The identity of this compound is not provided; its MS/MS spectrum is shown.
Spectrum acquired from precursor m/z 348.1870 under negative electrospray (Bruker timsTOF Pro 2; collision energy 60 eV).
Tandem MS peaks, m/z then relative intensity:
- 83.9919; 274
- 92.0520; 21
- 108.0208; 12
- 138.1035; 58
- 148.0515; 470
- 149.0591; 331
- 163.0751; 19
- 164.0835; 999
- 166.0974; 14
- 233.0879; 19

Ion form [M-H]-; neutral M computed as 348.1870 + 1.0073 = 349.1943.
Mass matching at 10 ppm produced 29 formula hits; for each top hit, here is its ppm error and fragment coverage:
C17H27N5OS +1.8 ppm, 100%
C12H22F3N9 -2.1 ppm, 88%
C19H28ClN3O +6.3 ppm, 88%
C19H25F2N3O -6.6 ppm, 88%
C14H23N9O2 -9.1 ppm, 88%
Since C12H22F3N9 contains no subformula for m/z 83.9919, and C17H27N5OS yields C3H2NS-, the latter is preferred.
The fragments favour C17H27N5OS (+1.8 ppm; RDBE 7).
So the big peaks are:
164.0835 C8H10N3O-, loss of C9H16N2S
138.1035 C7H12N3-, loss of C10H14N2OS
83.9919 C3H2NS-, loss of C14H24N4O
Suggested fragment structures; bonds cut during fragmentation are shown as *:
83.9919 *c1nccs1
ID: n1ccsc1CN(C)C(=O)Nc1cc(C(C)(C)C)nn1C(C)(C)C  FORMULA: C17H27N5OS
